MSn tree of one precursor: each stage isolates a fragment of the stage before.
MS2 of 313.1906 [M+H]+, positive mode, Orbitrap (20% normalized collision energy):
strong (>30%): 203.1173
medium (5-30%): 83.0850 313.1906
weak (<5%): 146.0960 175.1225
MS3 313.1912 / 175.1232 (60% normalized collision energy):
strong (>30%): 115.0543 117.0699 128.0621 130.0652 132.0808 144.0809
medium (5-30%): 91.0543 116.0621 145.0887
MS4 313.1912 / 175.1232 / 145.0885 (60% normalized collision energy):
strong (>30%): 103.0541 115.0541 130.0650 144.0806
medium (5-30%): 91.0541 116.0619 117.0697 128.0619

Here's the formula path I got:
C19H25N2O2+, minus C8H10O2 gives C11H15N2+, minus CH4N gives C10H11N+
1. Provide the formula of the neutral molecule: C19H24N2O2
2. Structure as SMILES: O=C(C1CCCCC1)N1CC(=O)N2CCc3ccccc3C2C1
3. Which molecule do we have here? Praziquantel
